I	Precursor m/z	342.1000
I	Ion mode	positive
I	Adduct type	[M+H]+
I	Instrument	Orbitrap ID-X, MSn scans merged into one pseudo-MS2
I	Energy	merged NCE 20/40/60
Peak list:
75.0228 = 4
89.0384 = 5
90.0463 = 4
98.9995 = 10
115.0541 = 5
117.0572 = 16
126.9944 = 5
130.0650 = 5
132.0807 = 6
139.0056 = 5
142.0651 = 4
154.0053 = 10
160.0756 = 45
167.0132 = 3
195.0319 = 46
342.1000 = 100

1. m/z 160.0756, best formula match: C10H10NO+
2. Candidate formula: C18H16ClN3O2
3. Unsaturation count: 12
4. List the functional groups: benzene ring; pyridine; piperidine; aryl chloride
5. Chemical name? 11-(6-chloro-1,3-benzoxazol-2-yl)-7,11-diazatricyclo[7.3.1.0^{2,7}]trideca-2,4-dien-6-one
6. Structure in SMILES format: O=c1cccc2n1CC1CC2CN(c2nc3ccc(Cl)cc3o2)C1
